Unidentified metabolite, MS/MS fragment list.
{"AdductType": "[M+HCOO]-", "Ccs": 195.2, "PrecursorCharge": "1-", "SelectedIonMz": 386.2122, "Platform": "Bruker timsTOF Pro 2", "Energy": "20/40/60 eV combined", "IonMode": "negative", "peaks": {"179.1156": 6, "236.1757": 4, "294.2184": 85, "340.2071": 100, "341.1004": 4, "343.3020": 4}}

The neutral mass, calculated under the [M+HCOO]- assumption, is 386.2122 - 44.9982 = 341.2140 Da.
Formula: C17H31N3O2S, +0.9 ppm, RDBE 4 (one of 24 candidates at 10 ppm).
Explaining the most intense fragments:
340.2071 C17H30N3O2S-, loss of formic acid from the adduct (CH2O2)
294.2184 C16H28N3O2-, loss of C2H4O2S
236.1757 C13H22N3O-, loss of C5H10O3S
In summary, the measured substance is CC1(C)CN(C2(CNC(=O)C3CSCN3)CCCCC2)CCO1, of composition C17H31N3O2S.
